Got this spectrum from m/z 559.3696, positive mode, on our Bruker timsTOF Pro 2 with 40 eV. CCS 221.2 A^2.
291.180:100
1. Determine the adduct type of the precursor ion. [2M+Na]+
2. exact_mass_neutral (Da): 268.1899
3. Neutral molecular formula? C13H24N4O2
4. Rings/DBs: 4
